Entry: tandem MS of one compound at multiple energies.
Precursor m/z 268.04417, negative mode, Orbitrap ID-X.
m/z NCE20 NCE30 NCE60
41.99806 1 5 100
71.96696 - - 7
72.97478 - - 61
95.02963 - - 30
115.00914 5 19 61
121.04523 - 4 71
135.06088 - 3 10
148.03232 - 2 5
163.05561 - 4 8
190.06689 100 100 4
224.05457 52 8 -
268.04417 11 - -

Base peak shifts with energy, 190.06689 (C11H9FNO-) first, then 41.99806 (CNO-) at the top of the ramp.
1. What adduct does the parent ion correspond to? [M-H]-
2. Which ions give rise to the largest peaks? 224.05457 C11H11FNOS-, 190.06689 C11H9FNO-, 121.04523 C8H6F-, 115.00914 C4H5NOS-, 95.02963 C6H4F-, 72.97478 C2HOS-, 41.99806 CNO-
3. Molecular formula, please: C12H12FNO3S
4. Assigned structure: O=C(O)C1CSC(Cc2ccc(F)cc2)C(=O)N1
